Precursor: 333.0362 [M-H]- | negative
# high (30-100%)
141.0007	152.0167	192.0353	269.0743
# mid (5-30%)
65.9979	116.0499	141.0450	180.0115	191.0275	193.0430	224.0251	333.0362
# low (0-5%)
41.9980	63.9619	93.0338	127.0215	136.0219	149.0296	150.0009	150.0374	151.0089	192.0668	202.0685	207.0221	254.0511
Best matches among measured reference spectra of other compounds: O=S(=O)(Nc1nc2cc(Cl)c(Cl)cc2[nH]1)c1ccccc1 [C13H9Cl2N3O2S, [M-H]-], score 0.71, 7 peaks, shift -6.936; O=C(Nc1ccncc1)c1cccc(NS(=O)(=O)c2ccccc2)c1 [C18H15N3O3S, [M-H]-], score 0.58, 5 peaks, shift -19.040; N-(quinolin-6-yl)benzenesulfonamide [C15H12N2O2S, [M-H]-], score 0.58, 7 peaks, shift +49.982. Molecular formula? C15H14N2O3S2. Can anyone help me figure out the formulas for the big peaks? 193.0430 C9H9N2OS-; 192.0353 C9H8N2OS-; 191.0275 C9H7N2OS-; 141.0007 C6H5O2S-; 127.0215 C6H7OS-. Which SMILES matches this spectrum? Cc1sc2nc(CS(=O)(=O)c3ccccc3)[nH]c(=O)c2c1C. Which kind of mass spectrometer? Orbitrap ID-X. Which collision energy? NCE 45.
